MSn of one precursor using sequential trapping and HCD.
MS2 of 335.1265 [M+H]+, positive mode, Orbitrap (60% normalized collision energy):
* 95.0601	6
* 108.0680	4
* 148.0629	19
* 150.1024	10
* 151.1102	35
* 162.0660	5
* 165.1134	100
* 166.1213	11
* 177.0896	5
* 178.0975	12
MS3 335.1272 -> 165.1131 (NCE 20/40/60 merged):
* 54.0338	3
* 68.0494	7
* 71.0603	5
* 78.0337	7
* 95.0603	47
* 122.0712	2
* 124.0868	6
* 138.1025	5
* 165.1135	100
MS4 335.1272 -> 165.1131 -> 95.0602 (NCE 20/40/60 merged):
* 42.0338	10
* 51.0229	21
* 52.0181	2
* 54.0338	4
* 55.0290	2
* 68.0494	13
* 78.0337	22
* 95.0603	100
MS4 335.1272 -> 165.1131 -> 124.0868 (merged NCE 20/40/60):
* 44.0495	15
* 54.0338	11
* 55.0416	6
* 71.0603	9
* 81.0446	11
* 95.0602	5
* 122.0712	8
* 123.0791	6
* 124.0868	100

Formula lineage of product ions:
C16H20ClN4O2+ -(C8H7ClO2)-> C8H13N4+ -(C3H6N2)-> C5H7N2+
C16H20ClN4O2+ -(C8H7ClO2)-> C8H13N4+ -(C2H3N)-> C6H10N3+
Top-ranked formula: C16H19ClN4O2. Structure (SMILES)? Cc1cc(CNC(=O)COc2ccc(Cl)cc2)nc(N(C)C)n1.
